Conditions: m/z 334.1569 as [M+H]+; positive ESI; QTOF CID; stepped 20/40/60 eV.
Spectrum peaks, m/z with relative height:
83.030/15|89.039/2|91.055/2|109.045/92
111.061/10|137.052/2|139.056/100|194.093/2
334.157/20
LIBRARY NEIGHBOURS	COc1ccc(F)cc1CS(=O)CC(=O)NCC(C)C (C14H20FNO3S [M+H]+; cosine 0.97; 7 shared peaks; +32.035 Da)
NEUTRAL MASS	333.1489
CANDIDATE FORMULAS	C17H20FN3O3 (+2.3 ppm), C12H26F3N3S2 (-7.2 ppm), C12H18F3N7O (-8.6 ppm); 49 CHNOPSFCl formulas within 10 ppm
FORMULA	C17H20FN3O3
PRECURSOR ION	C17H21FN3O3+
FRAGMENTS	139.056 C8H8FO+, 109.045 C7H6F+, 83.030 C5H4F+
SMILES	COc1ccc(F)cc1CN1CCN(C(=O)c2cc(C)no2)CC1
